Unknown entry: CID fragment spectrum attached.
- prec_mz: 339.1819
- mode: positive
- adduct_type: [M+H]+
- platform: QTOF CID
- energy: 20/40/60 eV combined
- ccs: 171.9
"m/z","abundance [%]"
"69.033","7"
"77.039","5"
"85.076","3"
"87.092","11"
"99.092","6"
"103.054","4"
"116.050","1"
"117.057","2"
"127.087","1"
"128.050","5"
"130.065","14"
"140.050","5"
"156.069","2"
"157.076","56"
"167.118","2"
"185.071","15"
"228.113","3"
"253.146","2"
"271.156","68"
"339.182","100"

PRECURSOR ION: C19H23N4O2+
FRAGMENTS: 271.156 C15H19N4O+; 185.071 C11H9N2O+; 157.076 C10H9N2+
FORMULA: C19H22N4O2
RDBE: 11
SMILES: O=C(Cn1ccc(-c2ccccc2)n1)N1CCN(C(=O)C2CC2)CC1
NAME: 1-(4-cyclopropanecarbonylpiperazin-1-yl)-2-(3-phenyl-1H-pyrazol-1-yl)ethan-1-one
